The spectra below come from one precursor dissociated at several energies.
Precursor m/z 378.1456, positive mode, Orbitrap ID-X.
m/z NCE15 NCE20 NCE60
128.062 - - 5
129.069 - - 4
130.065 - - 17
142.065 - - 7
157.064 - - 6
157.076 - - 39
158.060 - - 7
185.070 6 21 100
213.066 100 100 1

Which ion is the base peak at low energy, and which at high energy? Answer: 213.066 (C12H9N2O2+) and 185.070 (C11H9N2O+), respectively.
Q: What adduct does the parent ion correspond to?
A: [M+H]+
Q: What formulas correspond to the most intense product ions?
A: 213.066 C12H9N2O2+; 185.070 C11H9N2O+; 157.076 C10H9N2+; 130.065 C9H8N+
Q: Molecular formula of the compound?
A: C21H19N3O4
Q: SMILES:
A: O=C(Cn1nc(-c2ccccc2)ccc1=O)NC(Cc1ccccc1)C(=O)O
